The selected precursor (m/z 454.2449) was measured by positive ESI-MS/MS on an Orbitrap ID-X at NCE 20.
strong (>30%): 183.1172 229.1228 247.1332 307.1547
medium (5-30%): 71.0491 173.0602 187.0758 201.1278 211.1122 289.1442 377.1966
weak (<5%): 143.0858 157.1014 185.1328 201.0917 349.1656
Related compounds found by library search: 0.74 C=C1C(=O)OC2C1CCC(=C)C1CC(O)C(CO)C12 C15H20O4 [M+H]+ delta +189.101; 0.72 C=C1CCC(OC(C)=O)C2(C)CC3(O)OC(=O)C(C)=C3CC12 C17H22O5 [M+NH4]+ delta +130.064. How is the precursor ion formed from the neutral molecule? [M+NH4]+. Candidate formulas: C18H29N8O3P (+2.4 ppm), C21H29FN4O5 (-2.6 ppm), C23H32O8 (+3.1 ppm); 69 CHNOPSFCl formulas within 5 ppm. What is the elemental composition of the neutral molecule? C23H32O8. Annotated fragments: 307.1547 C17H23O5+, 247.1332 C15H19O3+, 229.1228 C15H17O2+. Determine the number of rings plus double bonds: 8. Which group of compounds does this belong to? Terpene lactones. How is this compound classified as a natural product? Terpenoids / Sesquiterpenoids. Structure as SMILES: C=C1C(=O)OC2CC(COC(=O)C(C)C)=C(C(C)CCCOC(C)=O)C(OC(C)=O)C12.
